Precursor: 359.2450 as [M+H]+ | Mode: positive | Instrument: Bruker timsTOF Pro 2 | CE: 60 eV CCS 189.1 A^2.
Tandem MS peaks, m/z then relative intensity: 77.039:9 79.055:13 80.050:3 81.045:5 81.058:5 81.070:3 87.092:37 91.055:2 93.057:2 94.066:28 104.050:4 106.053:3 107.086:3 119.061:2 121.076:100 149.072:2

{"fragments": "121.076 C7H9N2+; 94.066 C6H8N+; 87.092 C4H11N2+; 79.055 C6H7+; 77.039 C6H5+", "formula": "C20H30N4O2", "smiles": "O=C(CCC1CCCC1)N1CCN(C(=O)C2CCc3[nH]ncc3C2)CC1"}
